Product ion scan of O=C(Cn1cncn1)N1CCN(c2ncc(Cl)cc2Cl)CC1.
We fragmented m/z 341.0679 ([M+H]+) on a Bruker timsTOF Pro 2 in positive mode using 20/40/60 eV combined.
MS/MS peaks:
strong (>30%): 188.999 [C7H7Cl2N2+] 341.069 [C13H15Cl2N6O+]
medium (5-30%): 110.036 145.957 [C5H2Cl2N+] 174.984 [C6H5Cl2N2+] 186.983 [C7H5Cl2N2+] 213.995 [C8H6Cl2N3+] 215.015 [C9H9Cl2N2+] 229.018 230.025 [C9H10Cl2N3+] 232.041 [C9H12Cl2N3+] 244.041 [C10H12Cl2N3+]
weak (<5%): 153.022 153.078 [C6H9N4O+] 162.983 [C5H5Cl2N2+] 200.999 [C8H7Cl2N2+] 201.995 [C7H6Cl2N3+] 203.015 [C8H9Cl2N2+] 212.999 [C9H7Cl2N2+] 272.036 [C11H12Cl2N3O+]
Ion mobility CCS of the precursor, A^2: 183.8
